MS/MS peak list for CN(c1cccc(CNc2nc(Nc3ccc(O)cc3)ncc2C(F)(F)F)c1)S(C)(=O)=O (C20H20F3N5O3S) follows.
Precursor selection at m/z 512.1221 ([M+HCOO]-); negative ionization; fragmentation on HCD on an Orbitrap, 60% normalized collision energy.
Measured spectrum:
63.962 8, 78.985 16, 132.032 23, 133.040 56, 180.025 10, 221.082 16
299.092 9, 326.103 100, 327.110 39, 328.118 12, 346.109 45, 347.117 11
